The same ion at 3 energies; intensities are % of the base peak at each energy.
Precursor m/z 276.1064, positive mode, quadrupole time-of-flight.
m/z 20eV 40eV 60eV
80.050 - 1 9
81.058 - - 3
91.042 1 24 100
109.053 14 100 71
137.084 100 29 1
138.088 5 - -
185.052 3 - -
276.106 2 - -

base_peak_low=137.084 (C8H11NO+); base_peak_high=91.042 (C6H5N+)
Adduct	[M+H]+
Fragments	137.084 C8H11NO+, 109.053 C6H7NO+, 91.042 C6H5N+
Formula	C15H17NO2S
Smiles	CCOc1cccc(CS(=O)Cc2ccccc2)n1
